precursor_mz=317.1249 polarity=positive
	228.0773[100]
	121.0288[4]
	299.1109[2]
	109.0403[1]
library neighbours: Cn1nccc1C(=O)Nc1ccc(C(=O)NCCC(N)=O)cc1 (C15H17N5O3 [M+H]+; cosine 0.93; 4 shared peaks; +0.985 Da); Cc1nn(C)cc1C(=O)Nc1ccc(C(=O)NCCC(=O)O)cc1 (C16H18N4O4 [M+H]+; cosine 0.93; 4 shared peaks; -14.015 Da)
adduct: [M+H]+
formula: C15H16N4O4
rdbe: 10
smiles: O=C(Nc1ccc(C(=O)NCCC(=O)O)cc1)c1ccnn1C
name: 3-{[4-(1-methyl-1H-pyrazole-5-amido)phenyl]formamido}propanoic acid
instrument: Bruker timsTOF Pro 2
collision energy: 20 eV
ccs: 182.1
